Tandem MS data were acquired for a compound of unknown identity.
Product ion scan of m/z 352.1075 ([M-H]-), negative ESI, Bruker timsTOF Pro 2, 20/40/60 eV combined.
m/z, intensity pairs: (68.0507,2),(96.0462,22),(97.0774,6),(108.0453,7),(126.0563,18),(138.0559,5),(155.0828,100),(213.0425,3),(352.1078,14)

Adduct [M-H]- -> M = 352.1075 + 1.0073 = 353.1148 Da
Formula: C16H20ClN3O4, +1.5 ppm, RDBE 8 (one of 82 candidates at 10 ppm).
Identify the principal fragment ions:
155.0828 C7H11N2O2-, loss of C9H8ClNO2
138.0559 C7H8NO2-, loss of C9H11ClN2O2
126.0563 C6H8NO2-, loss of C10H11ClN2O2
108.0453 C6H6NO-, loss of C10H13ClN2O3
97.0774 C5H9N2-, loss of C11H10ClNO4
96.0462 C5H6NO-, loss of C11H13ClN2O3
Fragment-to-structure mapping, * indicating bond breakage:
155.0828 *N1CCC2(CC1)NC(=O)CO2
138.0559 *CCC1(CC*)NC(=O)CO1
Compound: COc1ccc(Cl)cc1CNC(=O)N1CCC2(CC1)NC(=O)CO2; Formula: C16H20ClN3O4
